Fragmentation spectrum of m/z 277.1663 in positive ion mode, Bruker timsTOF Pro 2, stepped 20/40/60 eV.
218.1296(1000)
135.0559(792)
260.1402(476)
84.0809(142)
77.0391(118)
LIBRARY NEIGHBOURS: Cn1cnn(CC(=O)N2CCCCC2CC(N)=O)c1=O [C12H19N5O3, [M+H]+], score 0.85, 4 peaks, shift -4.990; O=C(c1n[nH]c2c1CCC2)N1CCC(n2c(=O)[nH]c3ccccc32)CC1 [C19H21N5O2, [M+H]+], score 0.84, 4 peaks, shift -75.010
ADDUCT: [M+H]+
FORMULA: C14H20N4O2
FRAGMENTS: 260.1402 C14H18N3O2+; 218.1296 C12H16N3O+; 135.0559 C7H7N2O+
NEUTRAL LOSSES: H3N (ammonia) to 260.1402
DIAGNOSTIC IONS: 84.0809 = tetrahydropyridinium (piperidine type)
GROUPS: amide, piperidine, pyrazole
SMILES: NC(=O)CC1CCCCN1C(=O)c1cc(C2CC2)[nH]n1
